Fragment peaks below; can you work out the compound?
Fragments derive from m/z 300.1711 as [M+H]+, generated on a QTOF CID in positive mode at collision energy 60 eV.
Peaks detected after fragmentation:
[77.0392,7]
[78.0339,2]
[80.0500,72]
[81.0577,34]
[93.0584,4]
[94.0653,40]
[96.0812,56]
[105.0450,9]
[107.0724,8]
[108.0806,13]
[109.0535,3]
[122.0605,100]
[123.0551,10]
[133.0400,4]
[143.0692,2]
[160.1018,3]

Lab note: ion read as [M+H]+, so M = 300.1711 - 1.0073 = 299.1638 Da.
Mass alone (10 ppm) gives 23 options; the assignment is C17H21N3O2, error +1.5 ppm, RDBE 9.
Main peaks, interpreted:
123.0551 C6H7N2O+, loss of C11H15NO
122.0605 C7H8NO+, loss of C10H14N2O
108.0806 C7H10N+, loss of C10H12N2O2
107.0724 C7H9N+, loss of C10H13N2O2
105.0450 C6H5N2+, loss of C11H17NO2
96.0812 C6H10N+, loss of C11H12N2O2
94.0653 C6H8N+, loss of C11H14N2O2
81.0577 C5H7N+, loss of C12H15N2O2
80.0500 C5H6N+, loss of C12H16N2O2
Product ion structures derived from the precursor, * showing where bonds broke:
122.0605 *C(=O)c1ccc(C)n1C
105.0450 *NCc1ccnc(*)c1
96.0812 *c1ccc(C)n1C
94.0653 *c1ccc(C)n1C
Best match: N-{[2-(cyclopropylmethoxy)pyridin-4-yl]methyl}-1,5-dimethyl-1H-pyrrole-2-carboxamide (C17H21N3O2), SMILES Cc1ccc(C(=O)NCc2ccnc(OCC3CC3)c2)n1C
